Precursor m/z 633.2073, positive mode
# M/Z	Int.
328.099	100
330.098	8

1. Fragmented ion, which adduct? [2M+Na]+
2. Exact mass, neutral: 305.1086
3. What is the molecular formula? C16H19NO3S
4. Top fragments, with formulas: 328.099 C16H19NNaO3S+
5. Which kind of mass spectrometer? Bruker timsTOF Pro 2
6. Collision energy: 40 eV
7. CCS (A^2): 253.1
